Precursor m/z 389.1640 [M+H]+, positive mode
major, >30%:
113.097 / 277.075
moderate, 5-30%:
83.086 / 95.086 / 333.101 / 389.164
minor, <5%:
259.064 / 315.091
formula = C21H25ClN2O3
precursor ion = C21H26ClN2O3+
groups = amide, benzene ring, pyridine, aryl chloride
smiles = CCN(C(=O)c1cccc(Oc2ccc(Cl)cc2)n1)C1CCOC(C)(C)C1
instrument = Bruker timsTOF Pro 2
collision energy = 20 eV
